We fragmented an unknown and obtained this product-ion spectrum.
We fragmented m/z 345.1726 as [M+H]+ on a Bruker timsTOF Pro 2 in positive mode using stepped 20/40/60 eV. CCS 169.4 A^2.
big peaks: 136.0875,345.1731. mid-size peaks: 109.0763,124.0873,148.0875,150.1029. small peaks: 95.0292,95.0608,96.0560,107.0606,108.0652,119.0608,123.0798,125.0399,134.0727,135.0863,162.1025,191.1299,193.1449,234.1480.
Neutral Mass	344.1649
Precursor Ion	C18H22FN4O2+
Fragments	193.1449 C10H17N4+; 150.1029 C8H12N3+; 124.0873 C6H10N3+; 109.0763 C6H9N2+; 107.0606 C6H7N2+
Formula	C18H21FN4O2
Rdbe	10
Groups	amide, aniline nitrogen, benzene ring, piperazine, aryl fluoride
Smiles	Cc1cnc(C)c(N2CCN(C(=O)COc3ccc(F)cc3)CC2)n1
